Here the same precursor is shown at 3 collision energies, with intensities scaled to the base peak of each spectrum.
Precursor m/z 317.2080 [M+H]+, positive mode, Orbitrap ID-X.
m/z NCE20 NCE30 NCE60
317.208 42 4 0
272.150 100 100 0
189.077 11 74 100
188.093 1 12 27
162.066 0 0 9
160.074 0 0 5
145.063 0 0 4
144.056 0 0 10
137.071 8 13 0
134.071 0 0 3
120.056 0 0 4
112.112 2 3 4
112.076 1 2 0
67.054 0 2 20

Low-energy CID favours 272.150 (C14H18N5O+), whereas high-energy CID favours 189.077 (C9H9N4O+).
1. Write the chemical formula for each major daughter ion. 272.150 C14H18N5O+, 189.077 C9H9N4O+, 188.093 C9H10N5+, 144.056 C8H6N3+, 137.071 C7H9N2O+, 67.054 C5H7+
2. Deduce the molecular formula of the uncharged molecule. C16H24N6O
3. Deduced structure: Cc1nn(C)c(-n2cccn2)c1C(=O)NC1CCCC1N(C)C
